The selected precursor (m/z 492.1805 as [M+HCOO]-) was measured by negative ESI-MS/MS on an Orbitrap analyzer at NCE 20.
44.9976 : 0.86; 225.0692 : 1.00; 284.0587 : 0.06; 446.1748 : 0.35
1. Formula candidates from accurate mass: C14H25N9O8 (-0.7 ppm), C22H29N3O5S (-1.1 ppm), C14H27F6N3O6 (+4.2 ppm); 87 CHNOPSFCl formulas within 5 ppm
2. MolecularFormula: C22H29N3O5S
3. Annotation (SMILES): COc1ccc(CC(=O)NCCS(=O)(=O)N2CCN(c3ccccc3)CC2)cc1OC
